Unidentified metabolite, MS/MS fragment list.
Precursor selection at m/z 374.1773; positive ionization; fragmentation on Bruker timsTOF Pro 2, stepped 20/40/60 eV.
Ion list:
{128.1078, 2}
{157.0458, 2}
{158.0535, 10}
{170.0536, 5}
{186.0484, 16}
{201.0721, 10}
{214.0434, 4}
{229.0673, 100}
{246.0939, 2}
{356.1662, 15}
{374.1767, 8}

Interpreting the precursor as [M+H]+ gives M = 374.1773 - 1.0073, i.e. 373.1700 Da.
Against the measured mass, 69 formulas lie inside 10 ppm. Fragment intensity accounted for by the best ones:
C15H32ClNO5S +2.8 ppm, 92%
C21H24FNO4 +2.9 ppm, 100%
C14H32NO6PS +3.3 ppm, 92%
C21H25ClFN3 -5.6 ppm, 90%
C10H24FN7O7 -5.6 ppm, 91%
No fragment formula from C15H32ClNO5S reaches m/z 158.0535, yet C21H24FNO4 explains it as C11H7F+.
Formula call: C21H24FNO4 | +2.9 ppm | RDBE 10
Taking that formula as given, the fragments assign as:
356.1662 C21H23FNO3+, loss of water (H2O)
229.0673 C14H10FO2+, loss of C7H15NO2
214.0434 C13H7FO2+, loss of C8H18NO2
201.0721 C13H10FO+, loss of C8H15NO3
186.0484 C12H7FO+, loss of C9H18NO3
170.0536 C12H7F+, loss of C9H18NO4
158.0535 C11H7F+, loss of C10H18NO4
ID: COc1ccc(-c2ccc(C(=O)NCC(O)C3CCOCC3)c(F)c2)cc1  FORMULA: C21H24FNO4
